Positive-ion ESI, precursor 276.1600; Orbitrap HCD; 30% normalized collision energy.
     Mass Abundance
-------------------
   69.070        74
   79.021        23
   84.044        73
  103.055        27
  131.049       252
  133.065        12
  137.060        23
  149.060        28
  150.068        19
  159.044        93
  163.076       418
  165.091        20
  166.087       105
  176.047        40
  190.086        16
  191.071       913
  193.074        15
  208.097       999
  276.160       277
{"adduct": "[M+H]+", "formula": "C16H21NO3", "precursor_ion": "C16H22NO3+", "fragments": "208.097 C11H14NO3+; 191.071 C11H11O3+; 166.087 C9H12NO2+; 163.076 C10H11O2+; 159.044 C10H7O2+; 131.049 C9H7O+; 84.044 C4H6NO+; 69.070 C5H9+", "class": "Phenylpyrrolidines", "name": "Rolipram", "smiles": "COc1ccc(C2CNC(=O)C2)cc1OC1CCCC1"}
